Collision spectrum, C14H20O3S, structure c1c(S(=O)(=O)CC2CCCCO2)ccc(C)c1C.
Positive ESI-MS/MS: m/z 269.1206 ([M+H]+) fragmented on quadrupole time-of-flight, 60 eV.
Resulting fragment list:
>30%: [105.0702 103.0547 91.0548 79.0548 77.0393]
5-30%: [153.0373 125.0426 81.0706]
Collision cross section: 161.5
